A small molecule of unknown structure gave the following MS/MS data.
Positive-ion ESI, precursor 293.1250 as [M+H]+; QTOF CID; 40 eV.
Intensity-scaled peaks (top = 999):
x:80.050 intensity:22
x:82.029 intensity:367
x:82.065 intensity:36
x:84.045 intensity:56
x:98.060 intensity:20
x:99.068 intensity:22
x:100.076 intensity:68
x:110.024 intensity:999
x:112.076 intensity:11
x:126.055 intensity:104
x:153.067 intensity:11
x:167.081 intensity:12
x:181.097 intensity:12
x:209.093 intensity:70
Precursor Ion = C13H17N4O4+
Fragments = 209.093 C10H13N2O3+, 126.055 C6H8NO2+, 110.024 C5H4NO2+, 100.076 C5H10NO+, 82.029 C4H4NO+
Diagnostic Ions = 100.076 = methylene-morpholinium
Formula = C13H16N4O4
Groups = amide, morpholine
Smiles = n1c(C)noc1C1C(C)OCCN1C(=O)c1cc(C)no1
Name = (2R,3S)-2-methyl-3-(3-methyl-1,2,4-oxadiazol-5-yl)-4-(3-methyl-1,2-oxazole-5-carbonyl)morpholine
